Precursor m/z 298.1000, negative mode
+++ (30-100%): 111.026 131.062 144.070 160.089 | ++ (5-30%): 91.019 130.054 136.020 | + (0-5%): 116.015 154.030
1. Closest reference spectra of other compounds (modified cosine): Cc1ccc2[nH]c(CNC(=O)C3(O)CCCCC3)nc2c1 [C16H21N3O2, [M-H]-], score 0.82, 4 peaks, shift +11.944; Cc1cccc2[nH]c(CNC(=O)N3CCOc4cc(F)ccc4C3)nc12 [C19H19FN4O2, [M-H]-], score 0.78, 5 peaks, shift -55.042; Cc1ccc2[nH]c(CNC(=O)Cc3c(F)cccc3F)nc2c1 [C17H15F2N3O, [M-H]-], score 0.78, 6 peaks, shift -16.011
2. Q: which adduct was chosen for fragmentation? [M-H]-
3. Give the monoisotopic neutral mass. 299.1070
4. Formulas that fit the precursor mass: C16H14FN3O2 (+0.9 ppm), C9H14FN9S (-1.4 ppm), C18H18ClNO (-1.4 ppm), C12H10FN9 (+9.9 ppm); 33 CHNOPSFCl formulas within 10 ppm
5. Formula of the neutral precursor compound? C16H14FN3O2
6. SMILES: Cc1cccc2[nH]c(CNC(=O)c3ccc(O)cc3F)nc12
7. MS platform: Bruker timsTOF Pro 2
8. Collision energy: 60 eV
9. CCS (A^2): 175.2
